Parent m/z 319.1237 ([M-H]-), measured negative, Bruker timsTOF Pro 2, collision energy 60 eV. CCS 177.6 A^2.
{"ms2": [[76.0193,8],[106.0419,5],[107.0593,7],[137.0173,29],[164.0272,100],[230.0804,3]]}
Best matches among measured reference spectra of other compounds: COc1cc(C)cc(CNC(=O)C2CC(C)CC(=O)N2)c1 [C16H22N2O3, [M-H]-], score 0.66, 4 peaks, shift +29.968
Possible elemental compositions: C9H19F3N4O5 (+0.7 ppm), C15H20N4O2S (+0.9 ppm), C11H16N10S (+9.3 ppm); 48 CHNOPSFCl formulas within 10 ppm
Assigned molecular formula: C15H20N4O2S
Top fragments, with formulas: 164.0272 C7H6N3S-; 137.0173 C6H5N2S-
What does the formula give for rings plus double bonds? 8
Structure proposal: Cc1csc2c(NC(CC(N)=O)C3CCOCC3)ncnc12
